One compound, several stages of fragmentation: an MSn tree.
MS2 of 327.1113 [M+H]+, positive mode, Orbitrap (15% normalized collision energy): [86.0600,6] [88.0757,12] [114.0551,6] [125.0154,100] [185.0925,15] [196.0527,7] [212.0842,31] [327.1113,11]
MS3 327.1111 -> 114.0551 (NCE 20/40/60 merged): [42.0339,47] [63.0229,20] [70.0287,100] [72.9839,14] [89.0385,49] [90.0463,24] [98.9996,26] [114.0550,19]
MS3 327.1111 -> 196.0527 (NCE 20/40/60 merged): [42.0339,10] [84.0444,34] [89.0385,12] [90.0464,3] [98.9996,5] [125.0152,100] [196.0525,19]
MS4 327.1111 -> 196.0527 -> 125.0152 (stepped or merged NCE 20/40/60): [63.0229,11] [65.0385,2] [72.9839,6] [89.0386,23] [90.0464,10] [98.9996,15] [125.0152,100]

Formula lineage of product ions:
C15H20ClN2O4+ -(C10H12ClNO2)-> C5H8NO2+
C15H20ClN2O4+ -(C5H9NO3)-> C10H11ClNO+ -(C3H5NO)-> C7H6Cl+
Question: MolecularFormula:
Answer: C15H19ClN2O4
Question: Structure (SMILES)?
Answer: O=C(O)CCN(Cc1ccc(Cl)cc1)C(=O)N1CCOCC1
